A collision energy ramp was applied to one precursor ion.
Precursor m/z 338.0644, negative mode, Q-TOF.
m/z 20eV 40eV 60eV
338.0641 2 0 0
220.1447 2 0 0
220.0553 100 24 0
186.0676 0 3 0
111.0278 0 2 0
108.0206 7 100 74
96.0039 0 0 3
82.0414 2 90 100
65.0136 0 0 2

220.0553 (C10H10N3OS-) is most intense at low collision energy but is overtaken by 82.0414 (C3H4N3-) at high collision energy.
Ion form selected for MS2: [M-H]-. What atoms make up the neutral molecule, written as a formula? C14H17N3O3S2. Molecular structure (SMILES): CC(C(=O)Nc1ccnn1C1CCS(=O)(=O)C1)c1cccs1.
